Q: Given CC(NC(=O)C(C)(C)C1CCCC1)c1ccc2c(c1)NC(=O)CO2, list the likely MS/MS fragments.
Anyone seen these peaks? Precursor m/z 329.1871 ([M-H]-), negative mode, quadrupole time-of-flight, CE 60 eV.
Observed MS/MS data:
>30%: [144.0450 146.0621]
5-30%: [118.0324 119.0519 174.0573]
<5%: [198.0323]
CCS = 189.9
